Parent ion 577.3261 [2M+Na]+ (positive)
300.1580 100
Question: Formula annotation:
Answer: C16H23NO3
Question: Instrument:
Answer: Bruker timsTOF Pro 2
Question: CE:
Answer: 40 eV
Question: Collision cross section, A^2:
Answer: 233.9
